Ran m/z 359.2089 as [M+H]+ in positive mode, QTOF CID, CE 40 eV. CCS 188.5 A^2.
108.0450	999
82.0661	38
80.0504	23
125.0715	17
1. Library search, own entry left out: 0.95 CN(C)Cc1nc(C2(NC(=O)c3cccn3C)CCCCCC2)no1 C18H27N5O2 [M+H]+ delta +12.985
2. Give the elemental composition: C19H26N4O3
3. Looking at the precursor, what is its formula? C19H27N4O3+
4. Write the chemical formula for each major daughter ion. 108.0450 C6H6NO+, 82.0661 C5H8N+
5. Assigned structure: Cn1ccc(C(=O)NC2(c3noc(C4CCCO4)n3)CCCCCC2)c1
